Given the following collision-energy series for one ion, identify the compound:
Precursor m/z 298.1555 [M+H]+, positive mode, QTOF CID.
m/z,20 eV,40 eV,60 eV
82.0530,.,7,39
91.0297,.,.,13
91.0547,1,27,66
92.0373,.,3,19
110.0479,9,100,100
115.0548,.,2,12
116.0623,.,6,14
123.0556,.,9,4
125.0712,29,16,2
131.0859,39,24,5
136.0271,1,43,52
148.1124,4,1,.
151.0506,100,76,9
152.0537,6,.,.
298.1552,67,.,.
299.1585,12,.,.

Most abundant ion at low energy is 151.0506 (C7H7N2O2+); at high energy it is 110.0479 (C5H6N2O+).
Fragments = 151.0506 C7H7N2O2+, 136.0271 C6H4N2O2+, 131.0859 C10H11+, 125.0712 C6H9N2O+, 116.0623 C9H8+, 115.0548 C9H7+, 110.0479 C5H6N2O+, 92.0373 C5H4N2+
Formula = C17H19N3O2
Name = 1-[cyclopropyl(phenyl)methyl]-3-(2-methoxypyridin-3-yl)urea
Smiles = O(C)c1ncccc1NC(=O)NC(c1ccccc1)C1CC1
